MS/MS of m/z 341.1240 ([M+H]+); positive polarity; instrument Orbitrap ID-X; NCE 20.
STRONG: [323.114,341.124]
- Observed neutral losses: H2O (water) to 323.114
- Formula: C17H16N4O4
- Propose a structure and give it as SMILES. Cc1noc(C)c1C(=O)Nc1cccc(-n2ncc(C(=O)O)c2C)c1
